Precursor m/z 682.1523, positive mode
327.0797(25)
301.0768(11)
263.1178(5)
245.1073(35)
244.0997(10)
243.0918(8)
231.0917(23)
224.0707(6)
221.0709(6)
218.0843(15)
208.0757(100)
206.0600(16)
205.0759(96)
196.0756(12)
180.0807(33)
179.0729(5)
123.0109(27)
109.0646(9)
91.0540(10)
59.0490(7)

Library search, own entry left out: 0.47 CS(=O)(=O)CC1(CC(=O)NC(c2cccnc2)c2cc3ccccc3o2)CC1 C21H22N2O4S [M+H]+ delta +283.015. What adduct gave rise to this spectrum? [M]+. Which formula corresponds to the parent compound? C32H32N3O10S2+. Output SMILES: Cc1ccc(S(=O)(=O)N(CCCC(=O)ON2C(=O)CCC2=O)C(=O)c2c3ccccc3[n+](CCCS(=O)(=O)O)c3ccccc23)cc1. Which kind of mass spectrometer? Orbitrap ID-X. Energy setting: NCE 60%.
